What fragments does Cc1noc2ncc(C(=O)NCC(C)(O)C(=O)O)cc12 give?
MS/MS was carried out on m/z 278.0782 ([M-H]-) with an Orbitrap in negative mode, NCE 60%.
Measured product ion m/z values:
mass/charge & intensity & Annotation \\
41.998 & 100 & CNO- \\
50.003 & 6 &  \\
65.998 & 7 & C3NO- \\
70.030 & 5 & C3H4NO- \\
106.017 & 5 &  \\
118.017 & 78 & C6H2N2O- \\
119.025 & 22 & C6H3N2O- \\
134.012 & 18 &  \\
146.011 & 22 & C7H2N2O2- \\
162.030 & 12 & C7H4N3O2- \\
174.030 & 13 & C8H4N3O2- \\
202.024 & 7 & C9H4N3O3- \\
